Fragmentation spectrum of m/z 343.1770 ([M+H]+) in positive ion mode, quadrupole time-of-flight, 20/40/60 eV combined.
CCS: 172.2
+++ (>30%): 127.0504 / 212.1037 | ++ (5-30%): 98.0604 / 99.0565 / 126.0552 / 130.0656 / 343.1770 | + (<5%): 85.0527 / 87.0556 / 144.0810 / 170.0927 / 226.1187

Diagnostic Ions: 130.0656 = indolylmethyl (quinolinium)
Formula: C18H22N4O3
Smiles: N1CCN(C(=O)CN2CCOCC2Cc2c[nH]c3ccccc23)C1=O
Name: 1-(2-{3-[(1H-indol-3-yl)methyl]morpholin-4-yl}acetyl)imidazolidin-2-one
